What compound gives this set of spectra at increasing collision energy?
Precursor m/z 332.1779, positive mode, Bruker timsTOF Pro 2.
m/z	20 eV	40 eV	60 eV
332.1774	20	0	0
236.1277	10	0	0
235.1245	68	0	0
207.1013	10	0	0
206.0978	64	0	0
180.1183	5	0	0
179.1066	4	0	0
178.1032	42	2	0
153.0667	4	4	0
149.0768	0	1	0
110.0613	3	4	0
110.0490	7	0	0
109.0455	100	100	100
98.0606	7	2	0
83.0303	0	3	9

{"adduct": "[M+H]+", "fragments": "235.1245 C13H16FN2O+, 206.0978 C12H13FNO+, 178.1032 C11H13FN+, 109.0455 C7H6F+", "formula": "C18H22FN3O2", "smiles": "Cc1noc(C)c1CNC(=O)N(Cc1ccccc1F)C1CCC1"}
